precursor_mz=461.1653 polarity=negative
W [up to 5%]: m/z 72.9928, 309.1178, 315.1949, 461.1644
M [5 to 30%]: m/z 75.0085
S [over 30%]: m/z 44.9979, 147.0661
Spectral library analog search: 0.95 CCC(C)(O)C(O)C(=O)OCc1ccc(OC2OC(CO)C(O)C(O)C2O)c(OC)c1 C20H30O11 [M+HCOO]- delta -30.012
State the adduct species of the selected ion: [M+HCOO]-
What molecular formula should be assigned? C19H28O10
What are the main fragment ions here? 147.0661 C6H11O4-; 75.0085 C2H3O3-; 72.9928 C2HO3-; 44.9979 CHO2-
Lost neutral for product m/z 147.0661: C14H18O8
Structural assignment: CCC(C)(O)C(O)C(=O)OCc1ccc(OC2OC(CO)C(O)C(O)C2O)cc1
Instrument: Orbitrap ID-X
Energy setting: merged NCE 20/30/60
